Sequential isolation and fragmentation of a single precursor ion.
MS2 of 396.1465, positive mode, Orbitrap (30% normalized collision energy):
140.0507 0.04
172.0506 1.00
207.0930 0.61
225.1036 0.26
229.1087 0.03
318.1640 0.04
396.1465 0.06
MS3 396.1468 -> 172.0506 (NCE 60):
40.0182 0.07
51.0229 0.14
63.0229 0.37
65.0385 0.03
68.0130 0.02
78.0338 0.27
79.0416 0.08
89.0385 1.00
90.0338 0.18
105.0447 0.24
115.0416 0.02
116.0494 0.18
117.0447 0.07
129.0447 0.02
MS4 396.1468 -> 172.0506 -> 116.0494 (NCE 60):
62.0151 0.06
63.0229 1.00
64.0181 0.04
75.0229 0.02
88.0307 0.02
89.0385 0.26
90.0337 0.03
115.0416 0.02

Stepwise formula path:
C20H19FN5O3+ -(C11H13FN2O2)-> C9H6N3O+ -(CN2O)-> C8H6N+
Question: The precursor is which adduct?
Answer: [M+H]+
Question: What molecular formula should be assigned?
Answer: C20H18FN5O3
Question: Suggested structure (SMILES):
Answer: COc1ccc(C2=NOC(CNC(=O)c3cn[nH]c3-c3ccncc3)C2)cc1F
